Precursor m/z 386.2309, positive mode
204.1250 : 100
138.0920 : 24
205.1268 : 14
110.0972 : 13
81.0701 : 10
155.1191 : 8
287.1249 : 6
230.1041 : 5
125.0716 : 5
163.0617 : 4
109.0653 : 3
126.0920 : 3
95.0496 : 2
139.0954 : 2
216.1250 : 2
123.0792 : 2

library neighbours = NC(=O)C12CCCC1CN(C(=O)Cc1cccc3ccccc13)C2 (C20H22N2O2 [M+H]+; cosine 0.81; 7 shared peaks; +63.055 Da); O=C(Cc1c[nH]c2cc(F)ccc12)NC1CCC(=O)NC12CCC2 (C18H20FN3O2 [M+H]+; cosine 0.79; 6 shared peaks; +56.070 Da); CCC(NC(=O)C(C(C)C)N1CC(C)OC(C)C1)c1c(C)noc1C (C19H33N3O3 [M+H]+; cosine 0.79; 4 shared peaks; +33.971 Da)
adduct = [M+H]+
candidate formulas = C17H36ClNO6 (+1.3 ppm), C19H27N7O2 (+2.6 ppm), C15H32FN3O7 (+3.1 ppm), C24H29F2NO (+4.9 ppm), C16H33F2N3O3S (+6.6 ppm); 46 CHNOPSFCl formulas within 10 ppm
formula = C19H27N7O2
precursor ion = C19H28N7O2+
fragments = 204.1250 C10H14N5+; 138.0920 C8H12NO+; 110.0972 C7H12N+
smiles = C1CCCC(C(N)=O)C1NCC(=O)Nc1cc(C)nn1-c1nc(C)cc(C)n1
name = 2-[({[1-(4,6-dimethylpyrimidin-2-yl)-3-methyl-1H-pyrazol-5-yl]carbamoyl}methyl)amino]cyclohexane-1-carboxamide
instrument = Bruker timsTOF Pro 2
collision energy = 40 eV
ccs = 192.3
